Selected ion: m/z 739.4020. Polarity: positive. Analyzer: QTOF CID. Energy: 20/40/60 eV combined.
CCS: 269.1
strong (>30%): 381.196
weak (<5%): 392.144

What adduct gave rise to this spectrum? [2M+Na]+. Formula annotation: C21H27FN2O2.
